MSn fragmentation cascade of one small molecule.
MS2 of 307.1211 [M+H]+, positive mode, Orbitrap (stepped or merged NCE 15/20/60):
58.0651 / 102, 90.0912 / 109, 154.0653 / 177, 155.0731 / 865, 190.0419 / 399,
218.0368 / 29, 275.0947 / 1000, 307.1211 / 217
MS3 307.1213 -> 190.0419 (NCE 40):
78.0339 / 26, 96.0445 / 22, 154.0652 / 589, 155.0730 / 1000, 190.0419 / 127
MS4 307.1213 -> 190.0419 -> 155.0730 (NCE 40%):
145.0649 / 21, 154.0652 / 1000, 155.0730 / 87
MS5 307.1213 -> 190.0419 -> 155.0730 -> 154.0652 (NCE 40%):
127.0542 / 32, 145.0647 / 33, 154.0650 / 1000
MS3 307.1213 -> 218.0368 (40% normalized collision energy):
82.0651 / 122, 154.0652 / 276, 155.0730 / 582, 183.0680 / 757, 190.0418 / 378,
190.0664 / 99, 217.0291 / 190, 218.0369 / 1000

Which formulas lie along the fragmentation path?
C16H20ClN2O2+ -(C5H11NO2)-> C11H9ClN+ -(Cl)-> C11H9N+ -(H)-> C11H8N+
C16H20ClN2O2+ -(C4H11NO)-> C12H9ClNO+
Question: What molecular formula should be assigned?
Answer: C16H19ClN2O2
Question: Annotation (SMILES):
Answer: COCCCNC(=O)Cc1cccn1-c1cccc(Cl)c1
Question: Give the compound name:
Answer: 2-[1-(3-chlorophenyl)-1H-pyrrol-2-yl]-N-(3-methoxypropyl)acetamide
